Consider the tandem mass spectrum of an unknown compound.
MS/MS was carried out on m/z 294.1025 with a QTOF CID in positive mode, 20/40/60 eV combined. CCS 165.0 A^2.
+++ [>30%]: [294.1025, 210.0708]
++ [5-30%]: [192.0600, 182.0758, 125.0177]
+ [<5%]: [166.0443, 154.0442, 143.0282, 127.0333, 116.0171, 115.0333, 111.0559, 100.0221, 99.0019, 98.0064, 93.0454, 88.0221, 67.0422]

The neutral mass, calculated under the [M+H]+ assumption, is 294.1025 - 1.0073 = 293.0952 Da.
34 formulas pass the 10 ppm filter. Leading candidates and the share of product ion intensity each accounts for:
C12H15N5O2S +2.0 ppm, 100%
C11H17ClFN3O3 +3.3 ppm, 90%
C10H17FN3O4P +3.9 ppm, 91%
Assigned: C12H15N5O2S; ppm error +2.0; rings + double bonds 8.
Interpretation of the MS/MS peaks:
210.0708 C9H12N3OS+, loss of C3H4N2O
192.0600 C9H10N3S+, loss of C3H6N2O2
182.0758 C8H12N3S+, loss of C4H4N2O2
154.0442 C6H8N3S+, loss of C6H8N2O2
125.0177 C5H5N2S+, loss of C7H11N3O2
What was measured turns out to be Cc1noc(C2CC(O)CN2c2nc(C3CC3)ns2)n1, i.e. C12H15N5O2S.
Any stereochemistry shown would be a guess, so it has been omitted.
